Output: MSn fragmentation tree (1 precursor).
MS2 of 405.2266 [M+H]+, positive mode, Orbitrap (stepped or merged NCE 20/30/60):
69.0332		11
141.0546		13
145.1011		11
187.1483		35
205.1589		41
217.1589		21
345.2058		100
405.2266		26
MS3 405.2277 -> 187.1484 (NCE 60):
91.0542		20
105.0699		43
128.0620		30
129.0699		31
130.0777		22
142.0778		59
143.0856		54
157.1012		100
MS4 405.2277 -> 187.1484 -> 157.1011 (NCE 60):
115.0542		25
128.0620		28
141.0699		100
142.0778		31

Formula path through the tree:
C23H33O6+ -(C9H14O6)-> C14H19+ -(C2H6)-> C12H13+
1. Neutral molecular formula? C23H32O6
2. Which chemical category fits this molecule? Naphthopyrans
3. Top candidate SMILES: CC(=O)OC1CC(=O)C2(C)C3CC4=C(OC(C)CC4=O)OC3(C)CCC2C1(C)C
